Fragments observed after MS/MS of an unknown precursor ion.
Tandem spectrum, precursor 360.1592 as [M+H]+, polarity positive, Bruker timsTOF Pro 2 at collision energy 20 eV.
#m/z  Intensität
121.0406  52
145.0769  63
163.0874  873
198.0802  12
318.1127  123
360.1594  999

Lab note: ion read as [M+H]+, so M = 360.1592 - 1.0073 = 359.1519 Da.
68 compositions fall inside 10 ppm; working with C18H22ClN5O (+1.8 ppm; RDBE 10).
Annotated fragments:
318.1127 C15H17ClN5O+, loss of propene (C3H6)
163.0874 C9H11N2O+, loss of C9H12ClN3
145.0769 C9H9N2+, loss of C9H14ClN3O
The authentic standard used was 3-[4-(5-chloropyridin-2-yl)piperazine-1-carbonyl]-N-(propan-2-yl)pyridin-2-amine, C18H22ClN5O, SMILES CC(C)Nc1ncccc1C(=O)N1CCN(c2ccc(Cl)cn2)CC1.
